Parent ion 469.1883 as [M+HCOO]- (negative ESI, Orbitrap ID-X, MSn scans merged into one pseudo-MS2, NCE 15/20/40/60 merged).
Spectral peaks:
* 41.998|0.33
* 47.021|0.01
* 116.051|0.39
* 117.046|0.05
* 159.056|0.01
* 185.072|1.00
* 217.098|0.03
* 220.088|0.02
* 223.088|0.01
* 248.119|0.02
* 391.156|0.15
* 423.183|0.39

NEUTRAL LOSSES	CH2O2 (formic acid from the adduct) to 423.183
FORMULA	C26H24N4O2
GROUPS	amide; methoxy; benzene ring; indole; imidazole
SMILES	COCCn1c(C(=O)NC(c2ccccc2)c2nc3ccccc3[nH]2)cc2ccccc21
